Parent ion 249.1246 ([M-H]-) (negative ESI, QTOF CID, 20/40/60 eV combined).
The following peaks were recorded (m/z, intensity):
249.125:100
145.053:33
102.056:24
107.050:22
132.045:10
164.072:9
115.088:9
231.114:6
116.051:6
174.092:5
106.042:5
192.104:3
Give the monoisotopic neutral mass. 250.1317. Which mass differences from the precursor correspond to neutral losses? H2O (water) to 231.114. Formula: C13H18N2O3. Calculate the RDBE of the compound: 6. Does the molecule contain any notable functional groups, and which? amide, phenol, benzene ring. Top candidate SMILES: C(=O)(NC(CC)C(=O)NC)c1cccc(C)c1O. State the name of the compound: 2-[(2-hydroxy-3-methylphenyl)formamido]-N-methylbutanamide.
